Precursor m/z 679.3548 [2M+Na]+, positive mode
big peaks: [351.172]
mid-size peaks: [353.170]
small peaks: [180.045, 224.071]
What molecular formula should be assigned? C16H28N2O3S
Identify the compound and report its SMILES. COC1CN(C(=O)CSCC(=O)N2CCCCC2)CCC1C
Instrument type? Bruker timsTOF Pro 2
CE: 60 eV
CCS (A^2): 264.0
